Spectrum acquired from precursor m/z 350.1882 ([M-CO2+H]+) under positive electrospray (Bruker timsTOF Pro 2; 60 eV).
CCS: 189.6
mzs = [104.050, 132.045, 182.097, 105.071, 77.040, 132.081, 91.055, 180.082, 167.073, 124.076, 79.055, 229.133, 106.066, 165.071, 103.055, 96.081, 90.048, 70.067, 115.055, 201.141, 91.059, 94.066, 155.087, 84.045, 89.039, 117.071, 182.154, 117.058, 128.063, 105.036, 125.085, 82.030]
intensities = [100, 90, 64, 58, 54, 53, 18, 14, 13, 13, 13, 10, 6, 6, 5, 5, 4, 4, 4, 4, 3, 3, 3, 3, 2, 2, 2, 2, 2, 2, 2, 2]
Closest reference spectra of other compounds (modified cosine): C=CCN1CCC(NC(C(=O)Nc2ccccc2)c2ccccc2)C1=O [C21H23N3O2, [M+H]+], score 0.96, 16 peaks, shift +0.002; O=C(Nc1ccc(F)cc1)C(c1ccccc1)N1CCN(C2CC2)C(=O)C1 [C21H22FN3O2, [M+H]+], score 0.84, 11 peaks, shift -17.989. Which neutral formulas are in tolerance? C19H27N3O4S (-3.8 ppm), C16H28FN3O5S (-6.7 ppm), C11H27Cl2F2N9 (-6.9 ppm), C24H24FNO3 (-8.3 ppm); 94 CHNOPSFCl formulas within 10 ppm. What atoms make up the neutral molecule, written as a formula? C19H27N3O4S. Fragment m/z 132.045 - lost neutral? C10H22N2OS. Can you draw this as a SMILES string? CC(NS(=O)(=O)Cc1noc2ccccc12)C1(N2CCOCC2)CCCC1.
